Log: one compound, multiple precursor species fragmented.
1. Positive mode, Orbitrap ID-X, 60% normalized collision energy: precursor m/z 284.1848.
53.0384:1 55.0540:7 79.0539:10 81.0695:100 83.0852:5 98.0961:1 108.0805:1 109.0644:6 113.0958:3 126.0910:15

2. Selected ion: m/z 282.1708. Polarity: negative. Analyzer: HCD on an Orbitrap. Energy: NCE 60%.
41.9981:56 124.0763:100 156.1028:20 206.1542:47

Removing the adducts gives 283.1775 from 284.1848 as [M+H]+; 283.1781 from 282.1708 as [M-H]-.
Molecular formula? C15H25NO4
For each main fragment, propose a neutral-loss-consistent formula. from the [M-H]- precursor, 206.1542 C13H20NO-, 156.1028 C8H14NO2-, 124.0763 C7H10NO-, 41.9981 CNO-
Structure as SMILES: COC1(C(=O)NC2CCC(C(=O)O)CC2)CCCCC1
